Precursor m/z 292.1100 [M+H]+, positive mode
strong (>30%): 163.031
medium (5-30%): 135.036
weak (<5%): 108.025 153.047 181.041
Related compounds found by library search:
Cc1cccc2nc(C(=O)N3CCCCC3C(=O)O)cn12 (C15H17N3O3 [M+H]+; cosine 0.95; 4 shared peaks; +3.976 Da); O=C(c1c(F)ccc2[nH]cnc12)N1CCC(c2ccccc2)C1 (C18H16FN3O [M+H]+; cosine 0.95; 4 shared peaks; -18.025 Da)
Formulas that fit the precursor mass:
C8H20Cl2FN5O (-0.6 ppm), C14H14FN3O3 (+2.8 ppm), C11H19Cl2N5 (+3.3 ppm), C12H16F3N3S (+3.5 ppm), C10H18F4NO2P (+5.5 ppm); 36 CHNOPSFCl formulas within 10 ppm
What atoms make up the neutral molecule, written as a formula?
C14H14FN3O3
Which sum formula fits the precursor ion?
C14H15FN3O3+
What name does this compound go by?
1-(6-fluoro-1H-1,3-benzodiazole-4-carbonyl)piperidine-3-carboxylic acid
What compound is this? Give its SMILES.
C1CC(C(=O)O)CN(C(=O)c2cc(F)cc3[nH]cnc23)C1
Instrument:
Bruker timsTOF Pro 2
Collision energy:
40 eV
CCS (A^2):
164.1
